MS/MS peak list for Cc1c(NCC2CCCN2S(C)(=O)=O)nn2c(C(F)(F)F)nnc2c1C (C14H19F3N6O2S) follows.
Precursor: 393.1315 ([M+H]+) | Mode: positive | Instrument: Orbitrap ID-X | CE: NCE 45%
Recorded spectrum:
70.0649 65
84.0805 31
108.0112 8
162.0582 24
216.0614 6
217.0696 66
230.0648 5
232.0805 30
244.0803 16
245.0883 100
315.1542 20
393.1312 40
